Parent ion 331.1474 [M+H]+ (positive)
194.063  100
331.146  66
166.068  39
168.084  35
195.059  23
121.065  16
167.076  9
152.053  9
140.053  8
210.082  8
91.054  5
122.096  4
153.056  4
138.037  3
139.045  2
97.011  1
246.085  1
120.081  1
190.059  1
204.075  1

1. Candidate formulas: C18H22N2O2S (-0.2 ppm), C17H24ClFO3 (+1.0 ppm), C11H22N8S2 (-2.3 ppm), C15H23FN2O3S (-3.7 ppm); 28 CHNOPSFCl formulas within 5 ppm
2. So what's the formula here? C18H22N2O2S
3. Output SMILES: CCN1CCCc2cc(C(=O)NCc3cccc(OC)c3)sc21
4. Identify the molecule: 7-ETHYL-N-[(3-METHOXYPHENYL)METHYL]-4H,5H,6H,7H-THIENO[2,3-B]PYRIDINE-2-CARBOXAMIDE
5. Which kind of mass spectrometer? Orbitrap ID-X
6. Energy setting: stepped or merged NCE 20/30/60
